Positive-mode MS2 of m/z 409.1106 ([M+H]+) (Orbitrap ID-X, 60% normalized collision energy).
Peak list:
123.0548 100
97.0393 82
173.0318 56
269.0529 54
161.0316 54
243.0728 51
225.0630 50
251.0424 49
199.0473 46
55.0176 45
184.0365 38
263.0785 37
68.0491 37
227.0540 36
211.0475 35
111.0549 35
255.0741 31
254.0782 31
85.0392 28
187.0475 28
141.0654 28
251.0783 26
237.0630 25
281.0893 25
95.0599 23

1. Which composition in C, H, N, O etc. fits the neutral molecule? C18H15F3N4O4
2. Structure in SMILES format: O=C1C=CN(c2c(F)cc(N3CC(CNc4ccon4)OC3=O)c(F)c2F)CC1
3. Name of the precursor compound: Contezolid
